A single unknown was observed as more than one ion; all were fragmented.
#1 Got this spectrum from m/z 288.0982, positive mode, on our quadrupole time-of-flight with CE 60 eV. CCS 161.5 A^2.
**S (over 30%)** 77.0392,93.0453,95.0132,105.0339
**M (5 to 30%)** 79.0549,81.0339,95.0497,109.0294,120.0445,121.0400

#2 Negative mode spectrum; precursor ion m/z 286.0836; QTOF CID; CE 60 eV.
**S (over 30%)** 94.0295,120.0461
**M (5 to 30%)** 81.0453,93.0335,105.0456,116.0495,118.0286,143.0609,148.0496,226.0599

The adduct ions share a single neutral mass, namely 287.0909 from 288.0982 as [M+H]+; 287.0909 from 286.0836 as [M-H]-.
FORMULA	C14H13N3O4
FRAGMENTS	from the [M+H]+ precursor, 105.0339 C7H5O+; 95.0497 C6H7O+; 95.0132 C5H3O2+; 93.0453 C5H5N2+; 77.0392 C6H5+
SMILES	Cc1ccc(C(=O)N2CCc3occc3C2C(=O)O)nn1
